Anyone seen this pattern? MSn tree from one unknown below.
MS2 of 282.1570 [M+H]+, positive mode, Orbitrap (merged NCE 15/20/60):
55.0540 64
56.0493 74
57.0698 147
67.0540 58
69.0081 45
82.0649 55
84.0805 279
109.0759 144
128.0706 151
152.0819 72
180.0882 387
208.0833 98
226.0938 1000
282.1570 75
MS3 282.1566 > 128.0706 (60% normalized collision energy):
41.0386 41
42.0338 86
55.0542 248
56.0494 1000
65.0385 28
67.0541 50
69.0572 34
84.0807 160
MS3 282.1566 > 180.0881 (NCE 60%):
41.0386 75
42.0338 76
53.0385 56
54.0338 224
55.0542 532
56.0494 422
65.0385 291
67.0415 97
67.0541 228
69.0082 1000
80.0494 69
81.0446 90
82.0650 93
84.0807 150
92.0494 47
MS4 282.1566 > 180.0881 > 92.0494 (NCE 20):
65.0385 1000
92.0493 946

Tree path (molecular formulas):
C12H20N5O3+ -(C6H10N4O)-> C6H10NO2+
C12H20N5O3+ -(C5H10O2)-> C7H10N5O+ -(CH4N4O)-> C6H6N+
Candidate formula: C12H19N5O3. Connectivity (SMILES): CC(C)(C)n1nnc(C(=O)N2CCCCC2C(=O)O)n1.
